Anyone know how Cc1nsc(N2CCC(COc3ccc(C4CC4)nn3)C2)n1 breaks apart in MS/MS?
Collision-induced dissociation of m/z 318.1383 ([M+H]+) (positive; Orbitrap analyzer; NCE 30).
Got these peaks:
M/Z I
318.139 0.34
203.118 0.03
191.118 0.03
182.075 1.00
141.048 0.09
137.071 0.04
128.028 0.29
114.037 0.05
82.065 0.03
